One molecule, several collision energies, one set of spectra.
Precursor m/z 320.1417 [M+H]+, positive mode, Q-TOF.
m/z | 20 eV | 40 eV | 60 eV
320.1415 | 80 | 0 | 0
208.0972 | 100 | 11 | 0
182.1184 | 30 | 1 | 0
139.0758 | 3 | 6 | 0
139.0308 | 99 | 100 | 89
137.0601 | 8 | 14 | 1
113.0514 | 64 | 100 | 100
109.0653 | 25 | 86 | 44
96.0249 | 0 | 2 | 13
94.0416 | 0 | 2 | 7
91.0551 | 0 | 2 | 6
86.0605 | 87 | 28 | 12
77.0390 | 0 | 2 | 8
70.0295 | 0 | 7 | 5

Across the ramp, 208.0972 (C11H14NO3+) is the base peak at the low end and 113.0514 (C5H6FN2+) at the high end.
formula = C16H18FN3O3
smiles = CCc1ccc(C2COCCN2C(=O)Nc2ccncc2F)o1
name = 3-(5-ethylfuran-2-yl)-N-(3-fluoropyridin-4-yl)morpholine-4-carboxamide
